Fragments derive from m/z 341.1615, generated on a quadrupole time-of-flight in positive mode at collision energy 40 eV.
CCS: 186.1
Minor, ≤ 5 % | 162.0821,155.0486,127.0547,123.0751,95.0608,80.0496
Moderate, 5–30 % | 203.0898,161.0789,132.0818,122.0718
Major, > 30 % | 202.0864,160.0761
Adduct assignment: [M+H]+
Neutral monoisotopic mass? 340.1535
Provide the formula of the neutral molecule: C18H20N4O3
Which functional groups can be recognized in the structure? ester, amide, benzene ring, pyrimidine
Propose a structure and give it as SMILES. CC(=O)N1CCCc2cc(C(=O)OCCNc3ncccn3)ccc21
